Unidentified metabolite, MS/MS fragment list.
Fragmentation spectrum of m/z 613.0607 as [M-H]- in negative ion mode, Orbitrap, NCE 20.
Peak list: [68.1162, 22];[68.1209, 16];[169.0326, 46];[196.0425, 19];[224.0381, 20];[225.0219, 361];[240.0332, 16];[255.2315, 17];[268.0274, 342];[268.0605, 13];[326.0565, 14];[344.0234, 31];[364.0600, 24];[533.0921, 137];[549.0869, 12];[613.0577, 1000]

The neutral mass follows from [M-H]- as 613.0607 + 1.0073 = 614.0680 Da.
Entry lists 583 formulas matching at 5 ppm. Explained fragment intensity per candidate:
C21H20Cl2N8O10 +0.1 ppm, 95%
C27H17ClF6N2O6 +0.1 ppm, 95%
C34H16FN2O7P +0.1 ppm, 95%
C29H24Cl2N2O7S -0.2 ppm, 95%
Coverage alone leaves C29H24Cl2N2O7S and C21H20Cl2N8O10 tied. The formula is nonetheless C29H24Cl2N2O7S (-0.2 ppm, RDBE 18).
Key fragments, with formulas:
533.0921 C28H22ClN2O5S-, loss of CHClO2
169.0326 C8H9O2S-, loss of C21H14Cl2N2O5
Conclusion: Lifitegrast, C29H24Cl2N2O7S, CS(=O)(=O)c1cccc(CC(NC(=O)c2c(Cl)cc3c(c2Cl)CCN(C(=O)c2ccc4ccoc4c2)C3)C(=O)O)c1.
Ontology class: Carboxylic acids and derivatives / Amino acids, peptides, and analogues
